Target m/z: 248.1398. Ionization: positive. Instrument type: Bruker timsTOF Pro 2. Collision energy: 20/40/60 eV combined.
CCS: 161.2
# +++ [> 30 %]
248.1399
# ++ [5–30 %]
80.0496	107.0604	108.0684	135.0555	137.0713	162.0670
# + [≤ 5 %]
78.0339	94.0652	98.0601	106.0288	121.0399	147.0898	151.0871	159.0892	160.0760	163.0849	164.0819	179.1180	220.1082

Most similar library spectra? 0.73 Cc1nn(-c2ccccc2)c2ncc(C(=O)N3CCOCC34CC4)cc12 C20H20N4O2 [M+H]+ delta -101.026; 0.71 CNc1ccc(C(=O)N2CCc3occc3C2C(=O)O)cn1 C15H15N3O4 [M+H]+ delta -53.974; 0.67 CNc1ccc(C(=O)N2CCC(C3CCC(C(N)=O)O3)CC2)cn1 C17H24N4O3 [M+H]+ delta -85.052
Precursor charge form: [M+H]+
Exact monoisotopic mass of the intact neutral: 247.1321
Empirical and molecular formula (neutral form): C13H17N3O2
Chemical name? N-methyl-5-{7-oxa-4-azaspiro[2.5]octane-4-carbonyl}pyridin-2-amine
Predicted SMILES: CNc1ccc(C(=O)N2CCOCC23CC3)cn1
